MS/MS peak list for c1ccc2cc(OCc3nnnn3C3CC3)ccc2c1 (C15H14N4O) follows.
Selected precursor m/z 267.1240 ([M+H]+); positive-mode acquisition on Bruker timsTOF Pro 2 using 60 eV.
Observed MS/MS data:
TALL (> 30 %) | 127.054 [C10H7+]
MEDIUM (5–30 %) | 77.039 [C6H5+] / 115.054 [C9H7+] / 126.046 [C10H6+] / 144.057
SHORT (≤ 5 %) | 101.039 / 152.062 / 157.065 [C11H9O+]
CCS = 164.9
